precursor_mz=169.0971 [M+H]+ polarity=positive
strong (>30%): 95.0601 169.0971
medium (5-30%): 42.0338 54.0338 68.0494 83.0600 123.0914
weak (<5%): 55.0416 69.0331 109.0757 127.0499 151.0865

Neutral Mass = 168.0899
Formula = C8H12N2O2
Neutral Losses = CH2O2 (formic acid (or H2O + CO)) to 123.0914
Smiles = CC(Cc1cnn(C)c1)C(=O)O
Name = 2-methyl-3-(1-methyl-1H-pyrazol-4-yl)propanoic acid
Instrument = Orbitrap ID-X
Collision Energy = NCE 20/30/60 merged
